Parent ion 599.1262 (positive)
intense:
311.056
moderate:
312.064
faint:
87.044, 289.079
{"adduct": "[2M+Na]+", "formula": "C13H12N4O2S", "name": "5-(4-methoxyphenyl)-N-[(1,3-thiazol-4-yl)methyl]-1,3,4-oxadiazol-2-amine", "smiles": "COc1ccc(-c2nnc(NCc3cscn3)o2)cc1", "instrument": "Bruker timsTOF Pro 2", "collision_energy": "40 eV", "ccs": "243.5"}
